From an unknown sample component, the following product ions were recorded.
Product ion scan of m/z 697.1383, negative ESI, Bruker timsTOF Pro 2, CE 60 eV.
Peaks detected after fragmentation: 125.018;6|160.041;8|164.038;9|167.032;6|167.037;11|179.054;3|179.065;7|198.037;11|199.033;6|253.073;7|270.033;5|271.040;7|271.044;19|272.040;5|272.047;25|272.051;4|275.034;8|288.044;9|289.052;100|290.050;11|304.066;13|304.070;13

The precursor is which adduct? [2M-H]-. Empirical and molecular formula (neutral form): C17H16ClNO5. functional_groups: carboxylic acid; amide; phenol; methoxy; benzene ring; aryl chloride. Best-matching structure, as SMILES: COc1ccc(O)c(C(=O)N(CC(=O)O)Cc2ccc(Cl)cc2)c1.
